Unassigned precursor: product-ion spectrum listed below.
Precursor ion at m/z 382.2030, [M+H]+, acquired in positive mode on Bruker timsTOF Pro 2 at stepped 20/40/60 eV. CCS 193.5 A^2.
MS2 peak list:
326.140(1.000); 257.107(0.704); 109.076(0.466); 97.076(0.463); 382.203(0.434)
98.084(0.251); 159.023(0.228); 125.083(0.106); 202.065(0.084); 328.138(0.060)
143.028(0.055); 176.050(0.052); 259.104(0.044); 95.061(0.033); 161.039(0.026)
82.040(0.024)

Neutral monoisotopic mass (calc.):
381.1947
So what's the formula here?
C16H27N7O2S
Elucidated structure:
Cc1nc(S(=O)(=O)N2CCN(Cc3ncnn3C(C)(C)C)CC2)cn1C
